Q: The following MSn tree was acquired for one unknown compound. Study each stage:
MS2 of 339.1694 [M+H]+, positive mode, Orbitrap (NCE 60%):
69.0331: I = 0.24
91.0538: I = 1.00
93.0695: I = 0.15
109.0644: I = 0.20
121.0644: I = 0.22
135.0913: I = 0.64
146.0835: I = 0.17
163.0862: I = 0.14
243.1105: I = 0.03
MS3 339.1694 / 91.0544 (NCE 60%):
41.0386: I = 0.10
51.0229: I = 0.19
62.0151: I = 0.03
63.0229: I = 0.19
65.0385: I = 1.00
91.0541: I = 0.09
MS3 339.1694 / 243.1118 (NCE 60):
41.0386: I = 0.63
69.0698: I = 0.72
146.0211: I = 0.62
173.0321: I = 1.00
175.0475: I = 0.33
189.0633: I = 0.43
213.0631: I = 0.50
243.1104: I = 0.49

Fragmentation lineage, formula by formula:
C20H23N2O3+, minus C13H16N2O3 gives C7H7+
Formula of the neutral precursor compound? C20H22N2O3. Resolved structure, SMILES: Cc1cccc(OCC(=O)Nc2cccc(NC(=O)C3CC3)c2C)c1.
